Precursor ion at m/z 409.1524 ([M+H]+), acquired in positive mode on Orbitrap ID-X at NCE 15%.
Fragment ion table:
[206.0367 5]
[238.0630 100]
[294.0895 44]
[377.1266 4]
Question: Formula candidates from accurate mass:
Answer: C20H25ClN2O5 (-0.2 ppm), C19H25N2O6P (+0.2 ppm), C15H22F2N4O7 (-1.3 ppm), C13H22ClFN8O4 (+3.6 ppm); 85 CHNOPSFCl formulas within 5 ppm
Question: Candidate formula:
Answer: C20H25ClN2O5
Question: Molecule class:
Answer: Hydropyridines
Question: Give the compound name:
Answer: Levamlodipine
Question: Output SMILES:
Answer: CCOC(=O)C1=C(COCCN)NC(C)=C(C(=O)OC)C1c1ccccc1Cl
